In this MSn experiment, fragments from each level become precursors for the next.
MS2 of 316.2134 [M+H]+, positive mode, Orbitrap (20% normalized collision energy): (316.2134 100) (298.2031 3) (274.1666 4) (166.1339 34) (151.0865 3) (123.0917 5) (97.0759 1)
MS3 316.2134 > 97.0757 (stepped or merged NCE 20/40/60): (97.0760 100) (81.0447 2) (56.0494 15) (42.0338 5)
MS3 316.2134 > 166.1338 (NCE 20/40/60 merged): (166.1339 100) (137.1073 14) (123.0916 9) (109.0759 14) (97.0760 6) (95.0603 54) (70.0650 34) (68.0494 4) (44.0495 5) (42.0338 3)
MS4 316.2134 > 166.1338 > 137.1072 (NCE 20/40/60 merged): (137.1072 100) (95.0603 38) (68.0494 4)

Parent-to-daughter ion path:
C17H26N5O+ -(C12H17N3O)-> C5H9N2+
C17H26N5O+ -(C8H10N2O)-> C9H16N3+ -(CH3N)-> C8H13N2+
Formula	C17H25N5O
Smiles	CC(C)n1ccc(CC(=O)N2CCCC(c3ccnn3C)C2)n1
